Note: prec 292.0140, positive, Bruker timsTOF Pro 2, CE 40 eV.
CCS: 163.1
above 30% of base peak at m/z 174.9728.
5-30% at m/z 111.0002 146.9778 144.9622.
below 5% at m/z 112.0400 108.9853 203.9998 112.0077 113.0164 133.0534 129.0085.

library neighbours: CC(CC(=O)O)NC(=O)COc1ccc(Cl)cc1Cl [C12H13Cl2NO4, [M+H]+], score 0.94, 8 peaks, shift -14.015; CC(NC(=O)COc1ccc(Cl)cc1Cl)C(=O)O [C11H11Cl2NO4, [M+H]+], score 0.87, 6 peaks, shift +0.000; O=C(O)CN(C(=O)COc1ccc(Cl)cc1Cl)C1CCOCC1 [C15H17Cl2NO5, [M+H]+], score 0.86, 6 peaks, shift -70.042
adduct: [M+H]+
neutral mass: 291.0065
formula: C11H11Cl2NO4
fragments: 174.9728 C7H5Cl2O+; 146.9778 C6H5Cl2+; 144.9622 C6H3Cl2+; 112.0400 C5H6NO2+; 111.0002 C6H4Cl+
smiles: O=C(O)CCNC(=O)COc1ccc(Cl)cc1Cl
name: 3-[2-(2,4-dichlorophenoxy)acetamido]propanoic acid
